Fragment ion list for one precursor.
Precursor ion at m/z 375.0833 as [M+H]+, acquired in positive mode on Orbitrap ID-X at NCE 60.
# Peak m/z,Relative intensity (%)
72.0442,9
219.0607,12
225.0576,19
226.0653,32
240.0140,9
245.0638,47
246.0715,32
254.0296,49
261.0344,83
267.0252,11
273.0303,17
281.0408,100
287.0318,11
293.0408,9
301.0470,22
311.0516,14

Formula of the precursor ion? C15H15ClF3N4O2+
Which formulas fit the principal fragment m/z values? 301.0470 C12H9ClF3N4+, 287.0318 C11H7ClF3N4+, 254.0296 C11H7ClF2N3+, 245.0638 C12H7F2N4+, 72.0442 C3H6NO+
What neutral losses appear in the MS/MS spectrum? C3H6O2 (C3H6O2 (methyl acetate or propionic acid)) to 301.0470; C4H8O2 (C4H8O2) to 287.0318
Which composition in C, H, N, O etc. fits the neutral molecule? C15H14ClF3N4O2
Degree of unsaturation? 9
Assigned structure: Cc1[nH]c2c(N3CCOC(CO)C3)c(C#N)c(C(F)(F)F)nc2c1Cl
